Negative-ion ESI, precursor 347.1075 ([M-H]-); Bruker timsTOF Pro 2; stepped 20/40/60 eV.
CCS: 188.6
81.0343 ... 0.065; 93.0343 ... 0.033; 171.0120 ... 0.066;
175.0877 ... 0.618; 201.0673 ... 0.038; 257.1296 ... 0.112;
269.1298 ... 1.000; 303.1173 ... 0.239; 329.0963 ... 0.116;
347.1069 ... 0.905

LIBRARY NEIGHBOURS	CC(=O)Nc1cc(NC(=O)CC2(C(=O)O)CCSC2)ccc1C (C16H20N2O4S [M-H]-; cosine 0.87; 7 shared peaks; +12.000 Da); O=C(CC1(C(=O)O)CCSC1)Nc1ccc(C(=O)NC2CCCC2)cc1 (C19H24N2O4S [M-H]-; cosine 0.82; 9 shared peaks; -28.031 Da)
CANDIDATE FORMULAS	C17H20N2O4S (+1.1 ppm), C10H26ClN4O3PS (-1.1 ppm), C20H17ClN4 (+1.7 ppm), C9H19ClF2N6O4 (+6.7 ppm), C13H13F5N6 (+7.4 ppm); 92 CHNOPSFCl formulas within 10 ppm
FORMULA	C17H20N2O4S
GROUPS	carboxylic acid; amide; lactam; thioether; benzene ring
SMILES	O=C(CC1(C(=O)O)CCSC1)Nc1cccc(N2CCCC2=O)c1
